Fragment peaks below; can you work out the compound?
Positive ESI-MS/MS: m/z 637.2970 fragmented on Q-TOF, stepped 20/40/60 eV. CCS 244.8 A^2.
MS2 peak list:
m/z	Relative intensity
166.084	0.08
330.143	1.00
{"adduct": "[2M+Na]+", "neutral_mass": "307.1532", "formula": "C15H21N3O4", "rdbe": "7", "groups": "carboxylic acid; urea; piperidine", "smiles": "N(Cc1cc(C2CC2)no1)C(=O)N1CCCC(CC(=O)O)C1"}
